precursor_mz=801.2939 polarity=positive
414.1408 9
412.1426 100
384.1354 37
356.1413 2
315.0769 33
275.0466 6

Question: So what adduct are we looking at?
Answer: [2M+Na]+
Question: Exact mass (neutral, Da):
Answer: 389.1522
Question: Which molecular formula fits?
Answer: C18H23N5O3S
Question: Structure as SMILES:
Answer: Cc1c(C(=O)N2CCCC2)nnn1-c1cccc2c1CCN(S(C)(=O)=O)C2
Question: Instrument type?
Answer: Bruker timsTOF Pro 2
Question: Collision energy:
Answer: 60 eV
Question: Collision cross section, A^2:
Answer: 274.2
